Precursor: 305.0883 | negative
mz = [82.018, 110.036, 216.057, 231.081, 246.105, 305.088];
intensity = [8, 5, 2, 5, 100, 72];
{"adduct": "[M-H]-", "formula": "C14H15FN4OS", "groups": "amide; tertiary amine; benzene ring; aryl fluoride", "name": "2-(6-fluoro-1-methyl-1,2,3,4-tetrahydroisoquinolin-2-yl)-N-(1,3,4-thiadiazol-2-yl)acetamide", "smiles": "CC1c2ccc(F)cc2CCN1CC(=O)Nc1nncs1", "instrument": "Bruker timsTOF Pro 2", "collision_energy": "stepped 20/40/60 eV", "ccs": "171.6"}
